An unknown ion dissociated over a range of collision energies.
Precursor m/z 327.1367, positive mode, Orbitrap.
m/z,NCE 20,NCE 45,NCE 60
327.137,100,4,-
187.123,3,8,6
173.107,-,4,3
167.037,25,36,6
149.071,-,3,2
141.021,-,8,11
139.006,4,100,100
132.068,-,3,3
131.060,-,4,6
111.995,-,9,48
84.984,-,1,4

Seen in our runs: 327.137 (C18H20ClN4+) tops the low-energy scan, 139.006 (C6H4ClN2+) tops the high-energy scan.
Adduct: [M+H]+
Formula: C18H19ClN4
Smiles: CC(C)c1nc2ccccc2n1C1CN(c2ccncc2Cl)C1
